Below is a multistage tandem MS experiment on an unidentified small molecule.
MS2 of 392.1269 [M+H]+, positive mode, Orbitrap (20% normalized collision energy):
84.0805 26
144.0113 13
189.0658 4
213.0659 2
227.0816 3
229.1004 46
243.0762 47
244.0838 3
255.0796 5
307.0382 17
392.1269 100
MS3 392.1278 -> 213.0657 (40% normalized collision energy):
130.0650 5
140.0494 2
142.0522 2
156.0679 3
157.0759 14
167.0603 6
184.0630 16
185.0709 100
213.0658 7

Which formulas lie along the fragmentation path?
C18H22N3O5S+ -(C6H13NO3S)-> C12H9N2O2+
FORMULA: C18H21N3O5S
SMILES: Cn1cc(S(=O)(=O)N2CCCCC2)cc1C(=O)Nc1ccc2c(c1)OCO2
